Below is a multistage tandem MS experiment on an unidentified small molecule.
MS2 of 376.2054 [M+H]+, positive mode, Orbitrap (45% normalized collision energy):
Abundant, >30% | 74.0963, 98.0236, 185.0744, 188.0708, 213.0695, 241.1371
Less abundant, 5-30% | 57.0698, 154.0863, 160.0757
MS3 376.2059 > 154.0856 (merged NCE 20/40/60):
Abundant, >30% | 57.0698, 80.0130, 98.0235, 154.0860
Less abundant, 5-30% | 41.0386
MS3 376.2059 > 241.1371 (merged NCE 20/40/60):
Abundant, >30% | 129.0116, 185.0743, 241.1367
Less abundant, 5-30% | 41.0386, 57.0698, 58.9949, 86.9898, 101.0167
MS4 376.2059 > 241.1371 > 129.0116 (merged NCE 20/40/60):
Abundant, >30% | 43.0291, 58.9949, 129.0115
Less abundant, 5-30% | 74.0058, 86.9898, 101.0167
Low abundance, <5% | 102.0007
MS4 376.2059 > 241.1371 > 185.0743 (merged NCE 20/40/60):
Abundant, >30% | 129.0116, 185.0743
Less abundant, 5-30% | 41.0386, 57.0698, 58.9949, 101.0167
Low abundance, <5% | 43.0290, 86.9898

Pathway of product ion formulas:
C20H30N3O2S+ -(C12H18N2S)-> C8H12NO2+
C20H30N3O2S+ -(C8H9NO)-> C12H21N2OS+ -(C4H8)-> C8H13N2OS+
Q: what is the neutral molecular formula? C20H29N3O2S
Tentative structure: CCCCN=C1SC(CC(=O)Nc2cccc(C)c2)C(=O)N1CCCC
